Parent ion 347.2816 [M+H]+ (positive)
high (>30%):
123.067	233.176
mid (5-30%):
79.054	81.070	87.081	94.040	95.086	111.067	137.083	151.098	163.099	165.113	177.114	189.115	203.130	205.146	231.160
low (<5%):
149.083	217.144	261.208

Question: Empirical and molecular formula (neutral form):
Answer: C20H34N4O
Question: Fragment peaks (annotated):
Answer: 233.176 C13H21N4+, 137.083 C6H9N4+, 87.081 C5H11O+
Question: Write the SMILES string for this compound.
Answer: CCC(Cn1c(C2CCC2)nnc1N1CCC(C)C2(CCC2)C1)OC
Question: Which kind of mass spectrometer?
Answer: Bruker timsTOF Pro 2
Question: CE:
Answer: 60 eV
Question: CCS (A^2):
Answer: 186.4
